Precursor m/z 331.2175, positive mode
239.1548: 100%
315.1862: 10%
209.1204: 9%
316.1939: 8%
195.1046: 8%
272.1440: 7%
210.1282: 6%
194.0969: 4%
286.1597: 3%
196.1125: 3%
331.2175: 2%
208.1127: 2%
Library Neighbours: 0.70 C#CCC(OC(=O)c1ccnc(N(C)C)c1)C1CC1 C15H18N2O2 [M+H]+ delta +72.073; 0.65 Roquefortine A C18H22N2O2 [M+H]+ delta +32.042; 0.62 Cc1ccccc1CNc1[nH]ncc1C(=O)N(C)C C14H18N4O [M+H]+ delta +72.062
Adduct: [M+H]+
Formula: C23H26N2
Fragments: 315.1862 C22H23N2+; 239.1548 C16H19N2+; 209.1204 C15H15N+
Name: Leucomalachite green
Smiles: CN(C)c1ccc(C(c2ccccc2)c2ccc(N(C)C)cc2)cc1
Instrument: Orbitrap ID-X
Collision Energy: NCE 45
